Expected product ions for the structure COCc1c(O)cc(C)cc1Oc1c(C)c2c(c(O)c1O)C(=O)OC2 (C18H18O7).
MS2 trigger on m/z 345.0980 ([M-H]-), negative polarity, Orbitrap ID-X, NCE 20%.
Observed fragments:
345.0956|363 313.0700|1000 269.0806|68 177.0183|22 149.0240|53 44.9978|21
